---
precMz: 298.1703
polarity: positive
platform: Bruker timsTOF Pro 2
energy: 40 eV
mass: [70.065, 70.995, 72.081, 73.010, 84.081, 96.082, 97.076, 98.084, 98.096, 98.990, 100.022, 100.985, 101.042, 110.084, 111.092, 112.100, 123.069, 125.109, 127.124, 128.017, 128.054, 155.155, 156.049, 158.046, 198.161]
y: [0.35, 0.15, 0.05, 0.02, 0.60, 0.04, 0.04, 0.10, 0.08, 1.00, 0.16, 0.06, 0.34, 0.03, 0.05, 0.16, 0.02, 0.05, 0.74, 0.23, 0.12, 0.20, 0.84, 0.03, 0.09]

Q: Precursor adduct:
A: [M+H]+
Q: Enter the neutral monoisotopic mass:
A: 297.1623
Q: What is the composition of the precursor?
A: C13H24N5OS+
Q: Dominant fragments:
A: 198.161 C10H20N3O+, 155.155 C9H19N2+, 127.124 C7H15N2+, 112.100 C6H12N2+, 98.096 C6H12N+, 98.084 C5H10N2+, 84.081 C5H10N+, 70.065 C4H8N+
Q: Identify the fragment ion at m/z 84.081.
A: C5H10N+
Q: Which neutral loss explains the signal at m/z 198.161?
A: C3H4N2S
Q: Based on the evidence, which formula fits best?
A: C13H23N5OS
Q: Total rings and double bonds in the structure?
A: 5
Q: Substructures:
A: amide, tertiary amine, piperazine
Q: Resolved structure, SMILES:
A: CCN1CCN(CCCNC(=O)c2snnc2C)CC1
Q: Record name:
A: N-[3-(4-ethylpiperazin-1-yl)propyl]-4-methyl-1,2,3-thiadiazole-5-carboxamide
